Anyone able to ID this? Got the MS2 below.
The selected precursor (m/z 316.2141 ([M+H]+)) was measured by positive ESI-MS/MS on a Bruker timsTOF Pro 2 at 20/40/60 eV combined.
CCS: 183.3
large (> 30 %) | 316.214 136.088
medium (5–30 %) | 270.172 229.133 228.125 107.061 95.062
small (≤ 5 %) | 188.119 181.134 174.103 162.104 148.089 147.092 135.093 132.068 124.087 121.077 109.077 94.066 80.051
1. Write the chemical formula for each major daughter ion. 228.125 C12H14N5+; 136.088 C7H10N3+; 95.062 C5H7N2+
2. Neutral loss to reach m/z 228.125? C5H12O
3. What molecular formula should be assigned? C17H25N5O
4. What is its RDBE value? 8
5. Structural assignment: CCOCC1CN(c2ncc(C)c(C)n2)CC1c1cnn(C)c1
6. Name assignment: 2-[(3S,4R)-3-(ethoxymethyl)-4-(1-methyl-1H-pyrazol-4-yl)pyrrolidin-1-yl]-4,5-dimethylpyrimidine
